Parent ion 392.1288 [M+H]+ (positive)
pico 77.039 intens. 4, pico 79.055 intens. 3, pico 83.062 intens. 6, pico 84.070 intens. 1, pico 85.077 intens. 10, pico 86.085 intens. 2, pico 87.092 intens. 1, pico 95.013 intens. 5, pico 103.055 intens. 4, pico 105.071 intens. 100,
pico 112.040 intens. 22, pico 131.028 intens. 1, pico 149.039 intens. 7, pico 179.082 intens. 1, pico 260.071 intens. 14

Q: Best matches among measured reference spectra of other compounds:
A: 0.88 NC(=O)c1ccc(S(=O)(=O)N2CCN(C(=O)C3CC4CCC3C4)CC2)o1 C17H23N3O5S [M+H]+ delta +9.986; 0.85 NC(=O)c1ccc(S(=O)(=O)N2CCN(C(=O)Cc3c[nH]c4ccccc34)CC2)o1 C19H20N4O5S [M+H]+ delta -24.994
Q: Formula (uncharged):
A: C18H21N3O5S
Q: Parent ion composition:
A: C18H22N3O5S+
Q: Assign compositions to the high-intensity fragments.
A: 112.040 C5H6NO2+, 105.071 C8H9+, 85.077 C4H9N2+
Q: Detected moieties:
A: amide, sulfonamide, benzene ring, piperazine, furan
Q: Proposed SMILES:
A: Cc1ccc(CC(=O)N2CCN(S(=O)(=O)c3ccc(C(N)=O)o3)CC2)cc1
Q: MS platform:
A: Bruker timsTOF Pro 2
Q: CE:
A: 40 eV
